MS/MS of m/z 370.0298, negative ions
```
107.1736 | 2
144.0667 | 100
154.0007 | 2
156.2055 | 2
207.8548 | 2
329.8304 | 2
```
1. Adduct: [M-H]-
2. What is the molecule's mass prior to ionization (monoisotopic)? 371.0368
3. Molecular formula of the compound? C15H18BrNO5
4. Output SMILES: COc1ccc(Br)cc1CC(=O)N1CCOC(CC(=O)O)C1
5. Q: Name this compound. 2-{4-[2-(5-bromo-2-methoxyphenyl)acetyl]morpholin-2-yl}acetic acid
6. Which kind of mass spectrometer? Bruker timsTOF Pro 2
7. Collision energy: stepped 20/40/60 eV
8. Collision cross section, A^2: 195.4
